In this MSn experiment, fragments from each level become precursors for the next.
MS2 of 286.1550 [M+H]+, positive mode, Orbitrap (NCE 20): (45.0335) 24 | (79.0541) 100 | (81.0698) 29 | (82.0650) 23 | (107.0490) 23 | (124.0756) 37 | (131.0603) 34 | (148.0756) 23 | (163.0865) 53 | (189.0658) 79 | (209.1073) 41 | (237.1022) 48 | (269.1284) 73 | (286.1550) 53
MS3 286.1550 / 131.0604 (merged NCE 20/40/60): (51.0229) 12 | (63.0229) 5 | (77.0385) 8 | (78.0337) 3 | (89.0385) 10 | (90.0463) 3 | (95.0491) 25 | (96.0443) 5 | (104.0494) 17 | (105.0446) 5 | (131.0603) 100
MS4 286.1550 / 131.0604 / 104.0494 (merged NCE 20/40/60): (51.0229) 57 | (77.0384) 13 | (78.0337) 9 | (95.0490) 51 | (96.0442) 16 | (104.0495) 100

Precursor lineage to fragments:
C16H20N3O2+, minus C8H13NO2 gives C8H7N2+, minus CHN gives C7H6N+
State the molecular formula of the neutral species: C16H19N3O2. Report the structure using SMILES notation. COCc1ccc(-c2noc(C3CC(N)C4CC34)n2)cc1.
